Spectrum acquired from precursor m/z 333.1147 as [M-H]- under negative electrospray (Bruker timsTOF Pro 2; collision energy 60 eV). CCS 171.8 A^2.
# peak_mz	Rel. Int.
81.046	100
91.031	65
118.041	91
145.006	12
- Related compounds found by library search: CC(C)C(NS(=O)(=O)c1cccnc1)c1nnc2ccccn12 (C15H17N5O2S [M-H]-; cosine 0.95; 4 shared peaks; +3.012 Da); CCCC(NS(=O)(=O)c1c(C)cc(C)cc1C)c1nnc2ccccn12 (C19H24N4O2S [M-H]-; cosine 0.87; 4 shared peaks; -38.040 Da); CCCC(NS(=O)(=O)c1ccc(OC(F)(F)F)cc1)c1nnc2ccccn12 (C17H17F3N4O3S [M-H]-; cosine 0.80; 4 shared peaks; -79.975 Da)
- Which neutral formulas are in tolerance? C14H18N6O2S (+2.3 ppm), C11H16F6N4O (-2.6 ppm), C12H20FN4O4P (+4.1 ppm), C11H20Cl2N8 (+9.5 ppm); 75 CHNOPSFCl formulas within 10 ppm
- Top-ranked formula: C14H18N6O2S
- Which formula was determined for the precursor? C14H17N6O2S-
- Determine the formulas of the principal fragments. 118.041 C6H4N3-; 81.046 C4H5N2-
- What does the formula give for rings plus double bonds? 9
- Give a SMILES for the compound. CC(C)C(NS(=O)(=O)c1cnn(C)c1)c1nnc2ccccn12
- Annotated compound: 1-methyl-N-(2-methyl-1-{[1,2,4]triazolo[4,3-a]pyridin-3-yl}propyl)-1H-pyrazole-4-sulfonamide
